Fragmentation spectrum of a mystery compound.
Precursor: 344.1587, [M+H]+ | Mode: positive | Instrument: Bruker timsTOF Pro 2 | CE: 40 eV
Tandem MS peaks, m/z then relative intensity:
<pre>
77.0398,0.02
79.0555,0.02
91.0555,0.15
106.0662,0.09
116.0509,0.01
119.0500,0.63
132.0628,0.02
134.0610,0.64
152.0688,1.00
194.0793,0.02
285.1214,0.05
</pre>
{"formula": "C16H20F3N3O2", "smiles": "CC(=O)N1CC(NCc2cccc(C(N)=O)c2)CCC1C(F)(F)F", "name": "3-({[1-acetyl-6-(trifluoromethyl)piperidin-3-yl]amino}methyl)benzamide"}
